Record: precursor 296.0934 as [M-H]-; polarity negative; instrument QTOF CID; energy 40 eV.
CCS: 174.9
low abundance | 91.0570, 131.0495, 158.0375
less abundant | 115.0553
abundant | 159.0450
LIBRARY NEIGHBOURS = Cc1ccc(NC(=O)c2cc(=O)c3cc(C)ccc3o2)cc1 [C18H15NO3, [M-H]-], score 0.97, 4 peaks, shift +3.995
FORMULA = C17H15NO4
GROUPS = amide, benzene ring, furan
SMILES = Cc1ccc2oc(C(=O)NC(C)c3ccco3)cc(=O)c2c1
